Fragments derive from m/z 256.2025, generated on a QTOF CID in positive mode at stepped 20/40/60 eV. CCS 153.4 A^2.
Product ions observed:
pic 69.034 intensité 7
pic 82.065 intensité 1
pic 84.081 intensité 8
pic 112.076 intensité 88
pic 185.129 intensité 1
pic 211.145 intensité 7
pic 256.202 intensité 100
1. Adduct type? [M+H]+
2. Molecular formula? C13H25N3O2
3. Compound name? 1-(2-{2-[(dimethylamino)methyl]morpholin-4-yl}ethyl)pyrrolidin-2-one
4. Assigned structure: CN(C)CC1CN(CCN2CCCC2=O)CCO1
